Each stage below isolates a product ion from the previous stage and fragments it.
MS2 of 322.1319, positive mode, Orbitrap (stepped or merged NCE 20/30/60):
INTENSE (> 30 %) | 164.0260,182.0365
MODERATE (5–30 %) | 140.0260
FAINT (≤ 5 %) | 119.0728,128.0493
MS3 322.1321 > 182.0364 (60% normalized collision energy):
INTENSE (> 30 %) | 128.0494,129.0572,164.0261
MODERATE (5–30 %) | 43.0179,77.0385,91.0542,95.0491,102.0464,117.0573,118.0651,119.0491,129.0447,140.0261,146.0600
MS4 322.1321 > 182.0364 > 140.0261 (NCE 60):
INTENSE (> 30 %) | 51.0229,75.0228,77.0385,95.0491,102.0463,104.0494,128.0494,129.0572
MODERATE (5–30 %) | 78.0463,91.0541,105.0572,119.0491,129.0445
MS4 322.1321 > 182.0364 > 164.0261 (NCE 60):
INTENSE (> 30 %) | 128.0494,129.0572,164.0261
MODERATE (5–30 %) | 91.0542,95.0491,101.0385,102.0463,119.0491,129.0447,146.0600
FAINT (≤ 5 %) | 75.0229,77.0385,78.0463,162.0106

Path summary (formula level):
C16H21ClN3O2+ -(C7H12N2O)-> C9H9ClNO+ -(C2H2O)-> C7H7ClN+
C16H21ClN3O2+ -(C7H12N2O)-> C9H9ClNO+ -(H2O)-> C9H7ClN+
Adduct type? [M+H]+. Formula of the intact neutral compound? C16H20ClN3O2. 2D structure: CCNc1ccc(Cl)cc1C(=O)N1CCN(C2CC2)C(=O)C1. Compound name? 4-[5-chloro-2-(ethylamino)benzoyl]-1-cyclopropylpiperazin-2-one.
